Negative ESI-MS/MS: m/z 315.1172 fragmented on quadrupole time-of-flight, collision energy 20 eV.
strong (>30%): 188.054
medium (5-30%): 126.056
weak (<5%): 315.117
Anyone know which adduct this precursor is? [M-H]-. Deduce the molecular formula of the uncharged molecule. C17H20N2O2S. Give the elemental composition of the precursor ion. C17H19N2O2S-. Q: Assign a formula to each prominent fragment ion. 188.054 C11H10NS-; 126.056 C6H8NO2-. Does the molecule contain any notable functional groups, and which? amide; benzene ring; thiophene. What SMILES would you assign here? CNC(=O)CCCC(=O)Nc1cccc(-c2sccc2C)c1. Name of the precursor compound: N-methyl-N'-[3-(3-methylthiophen-2-yl)phenyl]pentanediamide.
